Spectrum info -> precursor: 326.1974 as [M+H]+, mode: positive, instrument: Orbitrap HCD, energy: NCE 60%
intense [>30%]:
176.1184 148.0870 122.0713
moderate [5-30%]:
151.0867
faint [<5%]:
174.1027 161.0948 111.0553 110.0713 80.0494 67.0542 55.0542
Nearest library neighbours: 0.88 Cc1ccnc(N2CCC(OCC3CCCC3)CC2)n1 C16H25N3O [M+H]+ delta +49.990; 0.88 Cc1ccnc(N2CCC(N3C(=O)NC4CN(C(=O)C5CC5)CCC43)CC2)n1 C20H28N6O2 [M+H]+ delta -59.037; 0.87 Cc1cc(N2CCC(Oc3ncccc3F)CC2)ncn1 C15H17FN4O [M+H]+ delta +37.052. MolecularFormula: C18H23N5O. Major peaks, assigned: 176.1184 C10H14N3+; 151.0867 C8H11N2O+; 148.0870 C8H10N3+; 122.0713 C6H8N3+; 110.0713 C5H8N3+. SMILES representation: Cc1ccnc(N2CCC(n3nc4c(cc3=O)CCCC4)CC2)n1.
